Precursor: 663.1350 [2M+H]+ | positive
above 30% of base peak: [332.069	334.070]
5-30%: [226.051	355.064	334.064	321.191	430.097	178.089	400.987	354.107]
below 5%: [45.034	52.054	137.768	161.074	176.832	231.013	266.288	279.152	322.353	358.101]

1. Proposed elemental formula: C14H18ClNO4S
2. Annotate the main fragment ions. 178.089 C7H16NO2S+
3. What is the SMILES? CC1(C)CCN(C(=O)c2cc(Cl)ccc2O)CCS1(=O)=O
4. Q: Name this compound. 4-(5-chloro-2-hydroxybenzoyl)-7,7-dimethyl-1lambda6,4-thiazepane-1,1-dione
5. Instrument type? Bruker timsTOF Pro 2
6. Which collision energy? 20/40/60 eV combined
7. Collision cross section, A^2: 232.4
